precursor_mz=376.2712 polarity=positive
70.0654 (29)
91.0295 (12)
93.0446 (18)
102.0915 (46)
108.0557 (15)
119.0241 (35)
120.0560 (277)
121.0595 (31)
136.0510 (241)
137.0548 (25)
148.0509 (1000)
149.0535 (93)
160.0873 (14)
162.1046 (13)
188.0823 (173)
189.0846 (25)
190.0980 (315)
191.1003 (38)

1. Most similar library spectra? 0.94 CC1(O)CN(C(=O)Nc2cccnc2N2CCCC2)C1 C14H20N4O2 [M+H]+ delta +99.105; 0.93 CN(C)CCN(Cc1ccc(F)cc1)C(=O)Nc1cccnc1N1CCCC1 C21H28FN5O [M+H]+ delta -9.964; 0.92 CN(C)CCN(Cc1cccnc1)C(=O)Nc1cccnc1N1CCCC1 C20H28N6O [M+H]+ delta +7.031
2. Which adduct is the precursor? [M+H]+
3. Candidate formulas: C20H33N5O2 (+1.3 ppm), C17H34FN5O3 (-1.7 ppm), C15H34ClN9 (+3.6 ppm), C19H37NO6 (+4.9 ppm); 14 CHNOPSFCl formulas within 10 ppm
4. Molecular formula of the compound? C20H33N5O2
5. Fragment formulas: 190.0980 C10H12N3O+; 188.0823 C10H10N3O+; 148.0509 C7H6N3O+; 136.0510 C6H6N3O+; 120.0560 C6H6N3+
6. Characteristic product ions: 70.0654 = pyrrolinium (proline/pyrrolidine immonium)
7. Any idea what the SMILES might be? CCCC1CN(C(=O)Nc2cccnc2N2CCCC2)CCN1CCOC
8. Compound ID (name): 4-(2-methoxyethyl)-3-propyl-N-[2-(pyrrolidin-1-yl)pyridin-3-yl]piperazine-1-carboxamide
9. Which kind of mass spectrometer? Bruker timsTOF Pro 2
10. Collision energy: 60 eV
11. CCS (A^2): 196.8
